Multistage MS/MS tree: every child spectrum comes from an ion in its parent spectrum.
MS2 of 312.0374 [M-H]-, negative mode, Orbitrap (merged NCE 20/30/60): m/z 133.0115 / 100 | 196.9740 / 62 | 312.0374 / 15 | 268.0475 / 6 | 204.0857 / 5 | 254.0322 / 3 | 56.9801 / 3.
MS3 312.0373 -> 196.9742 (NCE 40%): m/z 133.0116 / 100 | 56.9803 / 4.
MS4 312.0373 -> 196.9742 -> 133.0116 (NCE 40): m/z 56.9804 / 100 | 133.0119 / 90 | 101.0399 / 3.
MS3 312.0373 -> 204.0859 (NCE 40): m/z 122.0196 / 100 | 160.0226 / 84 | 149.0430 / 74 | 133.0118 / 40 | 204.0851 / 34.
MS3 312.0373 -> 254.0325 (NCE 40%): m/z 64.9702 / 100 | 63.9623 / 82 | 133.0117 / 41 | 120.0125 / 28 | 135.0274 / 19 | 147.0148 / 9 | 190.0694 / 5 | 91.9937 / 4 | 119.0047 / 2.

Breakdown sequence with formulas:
C13H14NO4S2- -(C5H9NO2)-> C8H5O2S2- -(O2S)-> C8H5S-
C13H14NO4S2- -(C2H2O2)-> C11H12NO2S2-
FORMULA: C13H15NO4S2
NAME: 2-(N-propyl-1-benzothiophene-3-sulfonamido)acetic acid
SMILES: CCCN(CC(=O)O)S(=O)(=O)c1csc2ccccc12
